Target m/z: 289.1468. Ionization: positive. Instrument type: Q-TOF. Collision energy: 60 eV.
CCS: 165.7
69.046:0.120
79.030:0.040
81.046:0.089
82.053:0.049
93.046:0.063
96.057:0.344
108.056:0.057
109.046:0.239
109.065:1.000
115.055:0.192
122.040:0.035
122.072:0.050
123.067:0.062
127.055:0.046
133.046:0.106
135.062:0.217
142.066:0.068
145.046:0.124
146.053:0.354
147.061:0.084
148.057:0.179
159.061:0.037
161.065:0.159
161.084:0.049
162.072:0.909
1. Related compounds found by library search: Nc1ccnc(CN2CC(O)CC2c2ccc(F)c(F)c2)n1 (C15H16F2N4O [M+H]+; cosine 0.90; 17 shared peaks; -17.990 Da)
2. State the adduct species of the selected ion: [M+H]+
3. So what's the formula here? C15H17FN4O
4. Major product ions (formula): 162.072 C10H9FN+, 161.065 C10H8FN+, 148.057 C9H7FN+, 146.053 C10H7F+, 145.046 C10H6F+, 135.062 C9H8F+, 133.046 C9H6F+, 109.046 C7H6F+
5. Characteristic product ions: 109.046 = fluorobenzyl
6. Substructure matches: alcohol, tertiary amine, benzene ring, pyrrolidine, pyrimidine, aryl fluoride
7. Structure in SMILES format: Nc1ccnc(CN2CC(O)CC2c2ccc(F)cc2)n1
